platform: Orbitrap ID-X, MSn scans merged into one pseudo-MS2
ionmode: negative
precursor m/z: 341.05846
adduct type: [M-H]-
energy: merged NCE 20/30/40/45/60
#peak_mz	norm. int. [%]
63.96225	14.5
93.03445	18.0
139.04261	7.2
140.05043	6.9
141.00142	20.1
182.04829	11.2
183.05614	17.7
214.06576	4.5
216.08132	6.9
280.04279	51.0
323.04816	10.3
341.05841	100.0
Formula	C17H14N2O4S
Fragments	323.04816 C17H11N2O3S-; 280.04279 C16H10NO2S-; 183.05614 C11H7N2O-; 141.00142 C6H5O2S-; 140.05043 C10H6N-; 63.96225 O2S-
Name	oxamflatin
Smiles	O=C(C=CC#Cc1cccc(NS(=O)(=O)c2ccccc2)c1)NO
